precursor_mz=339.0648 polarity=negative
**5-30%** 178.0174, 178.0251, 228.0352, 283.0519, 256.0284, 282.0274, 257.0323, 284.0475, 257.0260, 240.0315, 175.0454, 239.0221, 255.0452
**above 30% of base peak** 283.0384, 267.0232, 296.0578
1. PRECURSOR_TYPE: [M-H]-
2. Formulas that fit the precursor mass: C9H16F4N2O5S (+1.4 ppm), C17H13ClN4O2 (-1.8 ppm), C7H16ClF3N6O2S (+7.3 ppm); 115 CHNOPSFCl formulas within 10 ppm
3. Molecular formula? C17H13ClN4O2
4. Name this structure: 6-[(7-chloroquinazolin-4-yl)amino]-2-methyl-3,4-dihydro-2H-1,4-benzoxazin-3-one
5. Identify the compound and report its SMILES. CC1Oc2ccc(Nc3ncnc4cc(Cl)ccc34)cc2NC1=O
6. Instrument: Bruker timsTOF Pro 2
7. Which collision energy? 40 eV
8. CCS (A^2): 180.0
